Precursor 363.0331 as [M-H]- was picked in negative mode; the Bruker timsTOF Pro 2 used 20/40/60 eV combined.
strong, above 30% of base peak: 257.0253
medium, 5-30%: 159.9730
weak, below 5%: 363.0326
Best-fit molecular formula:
C14H18Cl2N2O3S
Fragment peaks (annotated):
257.0253 C11H11Cl2N2O-; 159.9730 C6H4Cl2N-
functional_groups:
amide; sulfone; tertiary amine; benzene ring; pyrrolidine; aryl chloride
Please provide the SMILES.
CS(=O)(=O)CCN1CCCC1C(=O)Nc1cc(Cl)cc(Cl)c1
